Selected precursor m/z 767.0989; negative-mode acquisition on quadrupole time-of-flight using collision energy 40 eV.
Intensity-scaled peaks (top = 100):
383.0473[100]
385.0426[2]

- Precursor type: [2M-H]-
- Chemical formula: C16H17ClN2O5S
- Formula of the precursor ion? C32H33Cl2N4O10S2-
